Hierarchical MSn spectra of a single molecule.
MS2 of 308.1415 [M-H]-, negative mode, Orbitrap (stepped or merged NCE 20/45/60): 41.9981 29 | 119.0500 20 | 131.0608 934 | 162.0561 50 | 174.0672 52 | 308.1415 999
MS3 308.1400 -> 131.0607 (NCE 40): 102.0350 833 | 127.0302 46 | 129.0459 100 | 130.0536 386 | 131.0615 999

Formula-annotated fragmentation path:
C18H18N3O2- -(C10H11NO2)-> C8H7N2-
formula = C18H19N3O2
smiles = COc1cccc(CCNC(=O)Nc2c[nH]c3ccccc23)c1
